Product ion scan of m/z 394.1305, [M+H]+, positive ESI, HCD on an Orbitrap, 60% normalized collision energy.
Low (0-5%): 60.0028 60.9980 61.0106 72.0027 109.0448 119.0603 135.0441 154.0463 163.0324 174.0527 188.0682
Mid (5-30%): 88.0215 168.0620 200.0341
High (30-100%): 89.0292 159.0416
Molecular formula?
C18H18F3N5S
Identify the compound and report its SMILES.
FC(F)(F)c1ccccc1CNCCCSc1nnnn1-c1ccccc1
